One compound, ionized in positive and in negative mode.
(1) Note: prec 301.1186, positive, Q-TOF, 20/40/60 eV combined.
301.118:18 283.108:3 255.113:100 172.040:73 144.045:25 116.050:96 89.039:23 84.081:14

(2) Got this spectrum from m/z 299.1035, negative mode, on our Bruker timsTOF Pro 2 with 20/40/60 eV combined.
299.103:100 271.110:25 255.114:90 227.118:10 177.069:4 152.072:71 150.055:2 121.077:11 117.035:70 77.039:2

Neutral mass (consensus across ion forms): 300.1113 from 301.1186 as [M+H]+, 300.1108 from 299.1035 as [M-H]-
- what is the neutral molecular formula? C16H16N2O4
- Main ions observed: from the [M-H]- precursor, 271.110 C15H15N2O3-; 255.114 C15H15N2O2-; 227.118 C14H15N2O-; 121.077 C7H9N2-
- Compound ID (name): 1-(2-phenyl-1,3-oxazole-4-carbonyl)piperidine-2-carboxylic acid
- Molecular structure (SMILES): O=C(O)C1CCCCN1C(=O)c1coc(-c2ccccc2)n1
